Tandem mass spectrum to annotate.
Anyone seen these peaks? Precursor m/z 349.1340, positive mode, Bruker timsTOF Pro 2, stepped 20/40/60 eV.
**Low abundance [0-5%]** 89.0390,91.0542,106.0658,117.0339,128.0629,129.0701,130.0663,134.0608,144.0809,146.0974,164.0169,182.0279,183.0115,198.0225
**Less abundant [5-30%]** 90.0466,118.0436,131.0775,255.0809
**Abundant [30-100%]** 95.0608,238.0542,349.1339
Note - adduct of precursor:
[M+H]+
Mass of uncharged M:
348.1256
Which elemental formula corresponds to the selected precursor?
C16H21N4O3S+
Dominant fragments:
255.0809 C11H15N2O3S+, 238.0542 C11H12NO3S+, 134.0608 C8H8NO+, 130.0663 C9H8N+, 95.0608 C5H7N2+, 91.0542 C7H7+, 90.0466 C7H6+, 89.0390 C7H5+
Assign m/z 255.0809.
C11H15N2O3S+
Anyone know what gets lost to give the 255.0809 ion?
C5H6N2
Which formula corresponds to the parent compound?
C16H20N4O3S
double_bond_equivalents:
9
Q: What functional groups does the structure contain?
amide, sulfonamide, benzene ring, imidazole
SMILES:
Cc1ccc(S(=O)(=O)NC2CC2)cc1C(=O)NC(C)c1ncc[nH]1
